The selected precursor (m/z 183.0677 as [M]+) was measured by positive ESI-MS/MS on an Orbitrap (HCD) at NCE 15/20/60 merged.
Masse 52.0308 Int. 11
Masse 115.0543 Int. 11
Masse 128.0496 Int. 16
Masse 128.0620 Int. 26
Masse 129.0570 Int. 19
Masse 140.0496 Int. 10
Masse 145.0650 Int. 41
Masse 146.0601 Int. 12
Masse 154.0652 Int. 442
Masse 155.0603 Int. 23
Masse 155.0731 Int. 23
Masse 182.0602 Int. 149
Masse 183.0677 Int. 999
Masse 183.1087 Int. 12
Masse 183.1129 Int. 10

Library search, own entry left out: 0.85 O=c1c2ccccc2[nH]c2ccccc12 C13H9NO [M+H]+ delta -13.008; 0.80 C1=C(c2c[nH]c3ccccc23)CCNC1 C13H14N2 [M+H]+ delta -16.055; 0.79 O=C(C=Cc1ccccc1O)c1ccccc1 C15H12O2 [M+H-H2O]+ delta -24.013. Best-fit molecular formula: C12H9NO. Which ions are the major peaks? 182.0602 C12H8NO+, 154.0652 C11H8N+. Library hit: Phenoxazine. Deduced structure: c1ccc2c(c1)Nc1ccccc1O2.
